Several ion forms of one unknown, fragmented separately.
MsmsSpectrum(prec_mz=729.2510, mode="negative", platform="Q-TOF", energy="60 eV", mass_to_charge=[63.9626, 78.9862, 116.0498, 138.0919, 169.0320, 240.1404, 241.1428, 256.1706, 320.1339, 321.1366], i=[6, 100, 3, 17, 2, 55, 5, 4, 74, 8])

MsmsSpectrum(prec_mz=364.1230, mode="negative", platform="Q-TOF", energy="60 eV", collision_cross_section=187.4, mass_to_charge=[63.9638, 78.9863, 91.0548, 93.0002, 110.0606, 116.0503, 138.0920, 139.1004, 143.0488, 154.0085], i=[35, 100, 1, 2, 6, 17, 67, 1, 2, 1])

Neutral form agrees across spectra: 365.1291 from 729.2510 as [2M-H]-, 365.1303 from 364.1230 as [M-H]-.
{"formula": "C18H23NO5S", "fragments": "from the [M-H]- precursor, 138.0920 C8H12NO-, 116.0503 C8H6N-, 110.0606 C6H8NO-, 78.9863 CH3O2S-, 63.9638 O2S-", "smiles": "CS(=O)(=O)Cc1ccccc1CNC(=O)C1(C(=O)O)CC2(CCC2)C1"}
